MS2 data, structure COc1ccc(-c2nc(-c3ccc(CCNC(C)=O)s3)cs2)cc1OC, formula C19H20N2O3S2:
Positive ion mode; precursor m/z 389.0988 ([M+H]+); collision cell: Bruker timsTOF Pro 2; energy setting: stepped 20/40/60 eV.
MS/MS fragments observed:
389.0997 100
330.0622 75
314.0306 45
134.0189 21
286.0353 13
318.0610 12
166.9989 12
347.0878 11
